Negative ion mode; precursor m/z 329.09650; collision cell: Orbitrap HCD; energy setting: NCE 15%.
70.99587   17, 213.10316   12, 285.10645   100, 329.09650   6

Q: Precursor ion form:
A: [M-H]-
Q: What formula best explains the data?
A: C17H18N2O3S
Q: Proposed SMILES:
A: c1(C(=O)O)sc(CNC(=O)C2CCCc3ccccc32)nc1C
